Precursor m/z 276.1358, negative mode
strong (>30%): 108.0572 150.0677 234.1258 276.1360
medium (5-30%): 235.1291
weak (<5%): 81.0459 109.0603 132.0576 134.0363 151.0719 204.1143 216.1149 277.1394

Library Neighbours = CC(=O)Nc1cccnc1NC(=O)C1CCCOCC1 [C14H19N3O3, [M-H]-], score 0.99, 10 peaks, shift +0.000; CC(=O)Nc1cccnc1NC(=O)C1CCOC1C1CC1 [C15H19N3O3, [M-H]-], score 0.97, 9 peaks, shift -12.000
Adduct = [M-H]-
Neutral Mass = 277.1426
Formula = C14H19N3O3
Precursor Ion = C14H18N3O3-
Fragments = 234.1258 C12H16N3O2-; 216.1149 C12H14N3O-; 204.1143 C11H14N3O-; 150.0677 C7H8N3O-; 108.0572 C5H6N3-
Neutral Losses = C2H2O (ketene) to 234.1258
Smiles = CC(=O)Nc1cccnc1NC(=O)C1CCCOC1C
Instrument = Bruker timsTOF Pro 2
Collision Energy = 20/40/60 eV combined
Ccs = 166.5
